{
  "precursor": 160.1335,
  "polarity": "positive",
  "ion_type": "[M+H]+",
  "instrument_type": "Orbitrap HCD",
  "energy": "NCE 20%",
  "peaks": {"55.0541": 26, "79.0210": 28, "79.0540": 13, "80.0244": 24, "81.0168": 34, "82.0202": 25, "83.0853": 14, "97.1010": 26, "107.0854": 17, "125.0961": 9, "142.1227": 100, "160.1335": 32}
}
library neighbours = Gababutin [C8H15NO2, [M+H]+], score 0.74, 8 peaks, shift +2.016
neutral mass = 159.1259
candidate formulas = C8H17NO2 (+1.9 ppm)
formula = C8H17NO2
fragments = 142.1227 C8H16NO+; 125.0961 C8H13O+; 107.0854 C8H11+; 97.1010 C7H13+; 83.0853 C6H11+; 79.0540 C6H7+; 55.0541 C4H7+
rdbe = 1
class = Fatty acids and conjugates
smiles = NCCCCCCCC(=O)O
name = 8-Aminooctanoic acid
